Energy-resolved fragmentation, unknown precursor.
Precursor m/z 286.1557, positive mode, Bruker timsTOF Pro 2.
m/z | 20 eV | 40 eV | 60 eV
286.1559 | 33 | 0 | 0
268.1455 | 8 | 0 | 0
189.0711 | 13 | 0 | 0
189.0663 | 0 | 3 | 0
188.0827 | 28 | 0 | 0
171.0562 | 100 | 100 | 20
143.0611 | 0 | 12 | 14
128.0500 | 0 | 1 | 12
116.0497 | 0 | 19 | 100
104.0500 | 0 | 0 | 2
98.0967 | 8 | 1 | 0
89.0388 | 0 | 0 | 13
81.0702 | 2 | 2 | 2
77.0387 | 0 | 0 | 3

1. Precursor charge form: [M+H]+
2. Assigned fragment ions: 188.0827 C10H10N3O+; 171.0562 C10H7N2O+; 143.0611 C9H7N2+; 128.0500 C9H6N+
3. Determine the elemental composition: C16H19N3O2
4. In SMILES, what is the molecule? C1(CO)(CNC(=O)c2c[nH]c(-c3ccccc3)n2)CCC1
